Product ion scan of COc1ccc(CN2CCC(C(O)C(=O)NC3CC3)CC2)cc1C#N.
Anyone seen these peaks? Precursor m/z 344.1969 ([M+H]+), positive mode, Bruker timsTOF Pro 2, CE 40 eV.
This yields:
big peaks [> 30 %]: m/z 146.061 [C9H8NO+]
mid-size peaks [5–30 %]: m/z 119.049 [C8H7O+] 91.055 [C7H7+]
